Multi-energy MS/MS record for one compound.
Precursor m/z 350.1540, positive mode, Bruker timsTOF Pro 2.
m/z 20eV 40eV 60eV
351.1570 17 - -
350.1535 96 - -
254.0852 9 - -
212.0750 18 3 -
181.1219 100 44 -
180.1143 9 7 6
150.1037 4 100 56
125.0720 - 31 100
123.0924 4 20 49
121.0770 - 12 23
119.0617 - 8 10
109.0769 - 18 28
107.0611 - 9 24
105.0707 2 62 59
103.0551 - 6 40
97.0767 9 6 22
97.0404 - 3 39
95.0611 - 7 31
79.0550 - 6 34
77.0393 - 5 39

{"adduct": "[M+H]+", "fragments": "212.0750 C10H14NO2S+, 150.1037 C8H12N3+, 125.0720 C6H9N2O+, 123.0924 C7H11N2+, 121.0770 C7H9N2+, 109.0769 C6H9N2+, 107.0611 C6H7N2+, 105.0707 C8H9+", "formula": "C17H23N3O3S", "smiles": "CCc1ccccc1S(=O)(=O)N1CCOC(c2cnn(CC)c2)C1"}
